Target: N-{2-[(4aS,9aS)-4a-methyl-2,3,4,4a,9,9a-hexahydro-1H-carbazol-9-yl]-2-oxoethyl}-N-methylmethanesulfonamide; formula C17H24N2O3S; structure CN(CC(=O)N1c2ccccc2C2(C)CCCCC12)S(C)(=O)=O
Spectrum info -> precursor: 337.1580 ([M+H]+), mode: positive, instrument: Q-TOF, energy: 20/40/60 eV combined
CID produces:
95.086 22 C7H11+
106.065 35 C7H8N+
120.081 21 C8H10N+
122.027 746 C3H8NO2S+
130.065 31 C9H8N+
144.081 60 C10H10N+
172.076 50 C11H10NO+
172.112 45 C12H14N+
186.128 23 C13H16N+
188.143 92 C13H18N+
198.128 21 C14H16N+
200.132 225 C13H16N2+
201.147 22
215.131 87 C14H17NO+
243.080 23 C10H15N2O3S+
255.080 27 C11H15N2O3S+
259.181 54 C16H23N2O+
294.116 116 C15H20NO3S+
337.159 999 C17H25N2O3S+
CCS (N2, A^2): 177.3
